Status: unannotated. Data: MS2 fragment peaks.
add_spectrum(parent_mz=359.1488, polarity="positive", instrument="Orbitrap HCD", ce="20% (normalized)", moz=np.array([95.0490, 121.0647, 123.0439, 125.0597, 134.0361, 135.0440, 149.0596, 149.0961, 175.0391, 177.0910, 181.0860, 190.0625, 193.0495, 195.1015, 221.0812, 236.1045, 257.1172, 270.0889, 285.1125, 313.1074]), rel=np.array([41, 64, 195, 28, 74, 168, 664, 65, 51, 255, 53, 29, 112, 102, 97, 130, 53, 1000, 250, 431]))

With [M+H-H2O]+ as the ion type, we get M = 359.1488 + 17.0033 = 376.1521.
52 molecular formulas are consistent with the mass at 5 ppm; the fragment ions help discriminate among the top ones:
C18H26F2O4S +0.3 ppm, 99%
C20H24O7 -0.3 ppm, 100%
C15H25ClN4O5 +2.0 ppm, 99%
C13H24N6O5S -2.1 ppm, 99%
C14H25N4O6P +2.4 ppm, 100%
Parsimony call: C20H24O7 (-0.3 ppm, RDBE 9) beats C14H25N4O6P, which covers the fragments equally but needs more heteroatom kinds.
Here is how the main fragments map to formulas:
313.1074 C18H17O5+, loss of ethanol (C2H6O)
285.1125 C17H17O4+, loss of C3H6O2
270.0889 C16H14O4+, loss of C4H9O2
177.0910 C11H13O2+, loss of C9H10O4
149.0596 C9H9O2+, loss of C11H14O4
Interpreted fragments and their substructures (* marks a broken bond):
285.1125 *C(Oc1ccccc1OC)C(*)c1ccc(OC)c(OC)c1
149.0596 *C(*)c1ccc(OC)c(OC)c1
Verdict: CCOC(=O)C(Oc1ccccc1OC)C(O)c1ccc(OC)c(OC)c1 (formula C20H24O7).
